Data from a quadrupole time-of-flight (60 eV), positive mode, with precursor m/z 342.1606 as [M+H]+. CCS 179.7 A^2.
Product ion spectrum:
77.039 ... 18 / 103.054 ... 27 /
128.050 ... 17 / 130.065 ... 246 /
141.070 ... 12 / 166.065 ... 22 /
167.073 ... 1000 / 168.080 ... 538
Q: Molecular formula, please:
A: C22H19N3O
Q: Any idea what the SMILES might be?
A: O=C(Cc1c[nH]c2ccccc12)NC(c1ccccc1)c1ccccn1
